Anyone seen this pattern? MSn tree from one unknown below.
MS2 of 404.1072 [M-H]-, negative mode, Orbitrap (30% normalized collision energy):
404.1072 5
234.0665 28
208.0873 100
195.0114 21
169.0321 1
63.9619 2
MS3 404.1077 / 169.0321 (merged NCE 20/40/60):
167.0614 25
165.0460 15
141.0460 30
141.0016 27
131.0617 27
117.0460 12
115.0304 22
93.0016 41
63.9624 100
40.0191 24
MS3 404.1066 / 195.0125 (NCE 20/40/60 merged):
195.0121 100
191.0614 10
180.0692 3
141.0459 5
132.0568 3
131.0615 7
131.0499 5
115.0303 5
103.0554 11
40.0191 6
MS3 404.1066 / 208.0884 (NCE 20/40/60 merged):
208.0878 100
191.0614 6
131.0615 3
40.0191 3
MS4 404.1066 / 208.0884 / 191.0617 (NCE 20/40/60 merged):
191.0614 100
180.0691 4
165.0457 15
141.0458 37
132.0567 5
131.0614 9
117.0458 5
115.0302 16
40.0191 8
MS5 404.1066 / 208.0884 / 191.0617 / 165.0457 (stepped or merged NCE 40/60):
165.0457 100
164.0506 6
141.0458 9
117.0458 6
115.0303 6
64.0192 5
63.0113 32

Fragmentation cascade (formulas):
C22H18N3O3S-, minus C14H9N3O gives C8H9O2S-
C22H18N3O3S-, minus C13H11N3 gives C9H7O3S-
C22H18N3O3S-, minus C9H8O3S gives C13H10N3-, minus H3N gives C13H7N2-, minus C2H2 gives C11H5N2-
1. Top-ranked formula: C22H19N3O3S
2. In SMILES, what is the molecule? C(=O)(Nc1ccccc1-c1nc2ccccc2[nH]1)c1ccccc1S(=O)(=O)CC
